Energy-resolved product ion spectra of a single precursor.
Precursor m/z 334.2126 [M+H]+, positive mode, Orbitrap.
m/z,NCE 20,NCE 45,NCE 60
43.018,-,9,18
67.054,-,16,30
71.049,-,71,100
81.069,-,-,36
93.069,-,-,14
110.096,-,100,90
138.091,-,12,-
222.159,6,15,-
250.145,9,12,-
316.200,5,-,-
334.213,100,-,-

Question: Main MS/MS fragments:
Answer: 222.159 C12H20N3O+, 138.091 C8H12NO+, 110.096 C7H12N+, 93.069 C7H9+, 81.069 C6H9+, 71.049 C4H7O+, 67.054 C5H7+, 43.018 C2H3O+
Question: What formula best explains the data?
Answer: C18H27N3O3
Question: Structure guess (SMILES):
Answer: C(N1CC2CCCC2(c2nc(C(C)C)no2)C1)C1(CC(=O)O)CC1
